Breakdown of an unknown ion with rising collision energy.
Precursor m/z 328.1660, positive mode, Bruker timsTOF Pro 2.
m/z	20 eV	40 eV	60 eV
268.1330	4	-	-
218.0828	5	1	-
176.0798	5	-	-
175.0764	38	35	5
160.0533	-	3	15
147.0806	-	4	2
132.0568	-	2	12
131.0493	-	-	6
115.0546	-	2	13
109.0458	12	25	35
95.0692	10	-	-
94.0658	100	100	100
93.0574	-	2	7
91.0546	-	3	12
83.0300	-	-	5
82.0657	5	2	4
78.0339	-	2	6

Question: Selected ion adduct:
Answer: [M+H]+
Question: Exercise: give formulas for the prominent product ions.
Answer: 175.0764 C11H11O2+, 132.0568 C7H6N3+, 115.0546 C9H7+, 94.0658 C6H8N+, 91.0546 C7H7+
Question: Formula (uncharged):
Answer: C18H21N3O3
Question: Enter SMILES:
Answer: c1cc(CNC(=O)NC(C)c2cc3cccc(OC)c3o2)n(C)c1
